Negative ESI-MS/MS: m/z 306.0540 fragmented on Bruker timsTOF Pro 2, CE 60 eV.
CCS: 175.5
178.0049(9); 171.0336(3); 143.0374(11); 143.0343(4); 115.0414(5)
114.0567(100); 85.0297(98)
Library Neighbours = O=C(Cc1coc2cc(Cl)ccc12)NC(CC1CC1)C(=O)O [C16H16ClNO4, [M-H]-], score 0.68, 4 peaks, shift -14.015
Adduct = [M-H]-
Neutral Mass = 307.0611
Candidate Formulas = C15H14ClNO4 (+0.5 ppm), C9H9N9O2S (+4.2 ppm), C16H15ClFNS (+4.9 ppm), C16H9N3O4 (+6.4 ppm), C14H11F2N3OS (+7.1 ppm); 64 CHNOPSFCl formulas within 10 ppm
Formula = C15H14ClNO4
Fragments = 178.0049 C9H5ClNO-; 143.0374 C9H5NO-; 114.0567 C5H8NO2-; 85.0297 C4H5O2-
Rdbe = 9
Name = 1-[2-(6-chloro-1-benzofuran-3-yl)acetyl]-3-methylazetidine-3-carboxylic acid
Smiles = CC1(C(=O)O)CN(C(=O)Cc2coc3cc(Cl)ccc23)C1
